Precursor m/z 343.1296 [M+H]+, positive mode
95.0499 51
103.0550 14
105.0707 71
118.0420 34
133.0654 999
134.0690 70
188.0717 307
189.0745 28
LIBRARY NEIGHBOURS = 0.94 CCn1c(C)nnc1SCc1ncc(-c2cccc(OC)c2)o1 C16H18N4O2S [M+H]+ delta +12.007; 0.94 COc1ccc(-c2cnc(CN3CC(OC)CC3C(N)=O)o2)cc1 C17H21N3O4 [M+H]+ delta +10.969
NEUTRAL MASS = 342.1216
FORMULA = C18H18N2O5
FRAGMENTS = 188.0717 C11H10NO2+; 95.0499 C6H7O+
SMILES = COc1cccc(-c2cnc(CN3C(=O)OC4(CCCC4)C3=O)o2)c1
INSTRUMENT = Bruker timsTOF Pro 2
COLLISION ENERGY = 40 eV
CCS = 186.5
